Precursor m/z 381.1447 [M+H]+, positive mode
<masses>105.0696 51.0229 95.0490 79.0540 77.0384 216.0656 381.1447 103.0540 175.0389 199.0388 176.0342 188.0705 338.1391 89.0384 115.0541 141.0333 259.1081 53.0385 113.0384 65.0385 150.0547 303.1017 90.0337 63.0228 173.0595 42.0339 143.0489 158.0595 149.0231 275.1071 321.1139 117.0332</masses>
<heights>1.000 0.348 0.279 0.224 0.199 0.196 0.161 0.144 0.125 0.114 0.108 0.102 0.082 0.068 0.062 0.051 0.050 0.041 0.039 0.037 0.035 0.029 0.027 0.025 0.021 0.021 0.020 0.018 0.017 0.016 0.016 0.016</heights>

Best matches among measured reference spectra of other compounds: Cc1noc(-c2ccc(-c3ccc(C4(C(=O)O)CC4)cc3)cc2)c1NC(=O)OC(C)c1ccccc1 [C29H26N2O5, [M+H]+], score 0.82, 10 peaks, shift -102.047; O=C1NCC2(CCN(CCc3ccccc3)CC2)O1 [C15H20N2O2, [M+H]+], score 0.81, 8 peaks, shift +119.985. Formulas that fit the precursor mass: C21H20N2O5 (+0.5 ppm), C14H25F5N2S2 (-1.3 ppm), C14H23ClF2N6S (+3.4 ppm), C9H23F3N8OS2 (-3.7 ppm); 60 CHNOPSFCl formulas within 5 ppm. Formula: C21H20N2O5. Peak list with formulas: 216.0656 C12H10NO3+, 199.0388 C12H7O3+, 105.0696 C8H9+, 103.0540 C8H7+, 95.0490 C6H7O+, 79.0540 C6H7+, 77.0384 C6H5+, 51.0229 C4H3+. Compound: 2-phenylethyl 4-(1,3-benzodioxol-5-yl)-6-methyl-2-oxo-1,2,3,4-tetrahydropyrimidine-5-carboxylate. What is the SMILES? N1C(=O)NC(C)=C(C(=O)OCCc2ccccc2)C1c1ccc2c(c1)OCO2. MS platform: Orbitrap ID-X, MSn scans merged into one pseudo-MS2. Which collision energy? merged NCE 20/30/40/60.
